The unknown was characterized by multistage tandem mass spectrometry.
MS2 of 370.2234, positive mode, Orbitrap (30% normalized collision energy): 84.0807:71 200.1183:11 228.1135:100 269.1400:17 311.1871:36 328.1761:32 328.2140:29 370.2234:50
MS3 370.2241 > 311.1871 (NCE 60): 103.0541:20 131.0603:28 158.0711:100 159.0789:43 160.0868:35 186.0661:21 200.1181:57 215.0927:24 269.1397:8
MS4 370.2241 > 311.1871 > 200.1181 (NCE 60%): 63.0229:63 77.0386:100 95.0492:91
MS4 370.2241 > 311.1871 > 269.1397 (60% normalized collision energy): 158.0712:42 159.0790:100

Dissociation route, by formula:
C20H28N5O2+ -(C2H5NO)-> C18H23N4O+ -(C6H9NO)-> C12H14N3+
C20H28N5O2+ -(C2H5NO)-> C18H23N4O+ -(C3H6)-> C15H17N4O+
Question: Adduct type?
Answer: [M+H]+
Question: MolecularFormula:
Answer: C20H27N5O2
Question: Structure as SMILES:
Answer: CC(=O)NC1CCCN(C(=O)c2cc(C3CC3)nc3c2cnn3C(C)C)C1
